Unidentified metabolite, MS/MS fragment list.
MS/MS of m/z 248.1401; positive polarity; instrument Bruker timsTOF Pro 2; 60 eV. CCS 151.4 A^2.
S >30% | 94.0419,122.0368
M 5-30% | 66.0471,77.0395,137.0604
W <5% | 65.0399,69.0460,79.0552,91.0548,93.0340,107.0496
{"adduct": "[M+H]+", "formula": "C13H17N3O2", "smiles": "c1(O)cc(CNCCn2ccnc2)ccc1OC"}
